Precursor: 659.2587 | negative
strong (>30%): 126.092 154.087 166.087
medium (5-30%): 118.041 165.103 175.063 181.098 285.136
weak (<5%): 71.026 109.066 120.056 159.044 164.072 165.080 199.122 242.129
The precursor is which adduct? [2M-H]-
Monoisotopic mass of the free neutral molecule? 330.1328
Which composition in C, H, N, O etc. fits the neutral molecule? C16H18N4O4
Elemental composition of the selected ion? C32H35N8O8-
Predicted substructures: carboxylic acid, amide, pyridine
Give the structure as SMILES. O=C(O)C(C(=O)NCc1nc(-c2ccncc2)no1)C1CCCC1
Which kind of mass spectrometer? Bruker timsTOF Pro 2
Collision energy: 60 eV
Collision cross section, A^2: 251.8
